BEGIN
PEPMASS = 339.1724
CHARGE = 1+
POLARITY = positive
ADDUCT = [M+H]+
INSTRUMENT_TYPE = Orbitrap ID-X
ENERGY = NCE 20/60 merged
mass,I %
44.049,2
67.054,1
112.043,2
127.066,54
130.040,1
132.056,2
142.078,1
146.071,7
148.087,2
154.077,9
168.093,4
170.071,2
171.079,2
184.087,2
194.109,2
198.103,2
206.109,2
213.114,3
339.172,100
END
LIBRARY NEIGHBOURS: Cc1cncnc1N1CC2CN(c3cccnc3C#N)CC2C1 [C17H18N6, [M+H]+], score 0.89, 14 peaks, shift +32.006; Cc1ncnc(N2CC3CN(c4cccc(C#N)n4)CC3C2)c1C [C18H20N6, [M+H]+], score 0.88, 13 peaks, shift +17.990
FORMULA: C18H19FN6
SMILES: CCc1ncnc(N2CC3CN(c4ccc(C#N)nc4)CC3C2)c1F
